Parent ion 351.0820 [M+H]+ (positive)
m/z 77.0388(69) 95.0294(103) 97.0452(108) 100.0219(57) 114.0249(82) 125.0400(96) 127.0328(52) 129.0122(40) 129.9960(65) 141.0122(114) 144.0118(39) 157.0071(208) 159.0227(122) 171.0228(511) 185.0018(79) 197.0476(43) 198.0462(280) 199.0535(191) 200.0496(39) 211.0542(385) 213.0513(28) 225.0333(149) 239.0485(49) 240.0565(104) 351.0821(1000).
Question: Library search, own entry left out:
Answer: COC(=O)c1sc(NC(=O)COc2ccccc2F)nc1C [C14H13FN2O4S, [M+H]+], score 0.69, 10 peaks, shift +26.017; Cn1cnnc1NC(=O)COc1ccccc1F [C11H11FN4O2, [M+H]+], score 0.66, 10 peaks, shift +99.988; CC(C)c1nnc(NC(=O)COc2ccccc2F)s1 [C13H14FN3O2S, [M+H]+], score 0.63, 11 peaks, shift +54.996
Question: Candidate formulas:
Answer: C10H19N6O2PS2 (-0.4 ppm), C16H15FN2O4S (+3.0 ppm), C12H19F4O3PS (+5.3 ppm); 131 CHNOPSFCl formulas within 10 ppm
Question: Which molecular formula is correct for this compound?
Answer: C16H15FN2O4S
Question: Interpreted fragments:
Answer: 240.0565 C10H12N2O3S+; 225.0333 C9H9N2O3S+; 199.0535 C8H11N2O2S+; 157.0071 C5H5N2O2S+; 141.0122 C5H5N2OS+; 125.0400 C7H6FO+; 97.0452 C6H6F+; 95.0294 C6H4F+
Question: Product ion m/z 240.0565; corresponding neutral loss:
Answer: C6H4FO
Question: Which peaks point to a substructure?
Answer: 77.0388 = phenyl
Question: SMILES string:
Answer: c1(NC(=O)COc2ccccc2F)nc(C)c(C(=O)OCC=C)s1
Question: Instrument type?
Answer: Bruker timsTOF Pro 2
Question: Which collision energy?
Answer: 20/40/60 eV combined
Question: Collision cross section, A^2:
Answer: 181.9
